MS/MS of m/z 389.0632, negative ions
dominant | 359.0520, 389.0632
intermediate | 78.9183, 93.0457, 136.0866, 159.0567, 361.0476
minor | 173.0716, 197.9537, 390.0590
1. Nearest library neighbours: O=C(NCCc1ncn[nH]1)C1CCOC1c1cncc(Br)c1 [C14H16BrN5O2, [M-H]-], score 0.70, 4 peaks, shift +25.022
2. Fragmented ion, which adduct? [M-H]-
3. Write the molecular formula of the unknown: C17H19BrN4O2
4. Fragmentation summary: 359.0520 C16H16BrN4O-, 136.0866 C7H10N3-, 78.9183 Br-
5. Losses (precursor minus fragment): CH2O (formaldehyde) to 359.0520
6. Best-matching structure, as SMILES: O=C(NCCNc1ccncc1)C1CCOC1c1cncc(Br)c1
7. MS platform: Bruker timsTOF Pro 2
8. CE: 20/40/60 eV combined
9. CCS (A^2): 185.5
